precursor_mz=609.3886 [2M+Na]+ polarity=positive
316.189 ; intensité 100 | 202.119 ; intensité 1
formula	C17H27NO3
fragments	316.189 C17H27NNaO3+
smiles	c1(C)ccc(C2CC(C)CCN2C(=O)CC(O)C(C)C)o1
name	3-hydroxy-4-methyl-1-[4-methyl-2-(5-methylfuran-2-yl)piperidin-1-yl]pentan-1-one
instrument	Bruker timsTOF Pro 2
collision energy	40 eV
ccs	250.8
